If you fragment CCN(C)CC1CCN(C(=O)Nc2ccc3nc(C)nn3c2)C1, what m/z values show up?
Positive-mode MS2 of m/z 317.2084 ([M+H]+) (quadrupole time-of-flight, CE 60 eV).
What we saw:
72.081, 14 "C4H10N+" / 79.030, 5 "C4H3N2+" / 84.081, 6 "C5H10N+" / 91.030, 2 "C5H3N2+" / 106.040, 23 / 107.025, 22 / 119.025, 14 / 132.055, 3 "C7H6N3+" / 134.036, 20 / 147.067, 7 "C7H7N4+" / 160.039, 2 "C7H4N4O+" / 175.062, 100 "C8H7N4O+"
Ion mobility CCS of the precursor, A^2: 180.7
